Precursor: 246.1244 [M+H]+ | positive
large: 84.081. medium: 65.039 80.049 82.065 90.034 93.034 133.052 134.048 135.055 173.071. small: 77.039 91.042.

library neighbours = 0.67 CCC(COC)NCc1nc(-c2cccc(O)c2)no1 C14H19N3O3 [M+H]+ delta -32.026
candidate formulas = C8H18F3N3S (-0.9 ppm), C13H15N3O2 (+2.8 ppm), C8H16ClN7 (+6.3 ppm); 10 CHNOPSFCl formulas within 10 ppm
formula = C13H15N3O2
precursor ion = C13H16N3O2+
fragments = 135.055 C7H7N2O+; 134.048 C7H6N2O+; 93.034 C6H5O+; 84.081 C5H10N+; 65.039 C5H5+
groups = lactam, benzene ring
smiles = o1c(NC2CCCCNC2=O)nc2ccccc12
instrument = Bruker timsTOF Pro 2
collision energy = 60 eV
ccs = 154.0
